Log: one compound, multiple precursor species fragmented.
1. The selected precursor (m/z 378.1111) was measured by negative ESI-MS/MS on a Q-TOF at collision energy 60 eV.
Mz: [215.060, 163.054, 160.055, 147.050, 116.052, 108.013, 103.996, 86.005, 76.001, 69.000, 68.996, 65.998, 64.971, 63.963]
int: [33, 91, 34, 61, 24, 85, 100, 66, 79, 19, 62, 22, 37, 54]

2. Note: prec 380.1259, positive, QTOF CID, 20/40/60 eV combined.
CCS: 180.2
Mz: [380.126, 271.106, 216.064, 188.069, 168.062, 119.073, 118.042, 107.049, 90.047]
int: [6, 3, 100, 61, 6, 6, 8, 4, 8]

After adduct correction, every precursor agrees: 379.1184 from 378.1111 as [M-H]-; 379.1186 from 380.1259 as [M+H]+.
Q: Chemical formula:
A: C15H20F3N3O3S
Q: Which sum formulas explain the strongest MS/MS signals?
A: from the [M+H]+ precursor, 216.064 C10H9F3NO+, 188.069 C9H9F3N+, 168.062 C9H8F2N+, 119.073 C8H9N+, 107.049 C7H7O+
Q: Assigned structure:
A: CN(C)S(=O)(=O)N(Cc1ccc(C(=O)NCC(F)(F)F)cc1)C1CC1
Q: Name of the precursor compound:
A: 4-{[cyclopropyl(dimethylsulfamoyl)amino]methyl}-N-(2,2,2-trifluoroethyl)benzamide
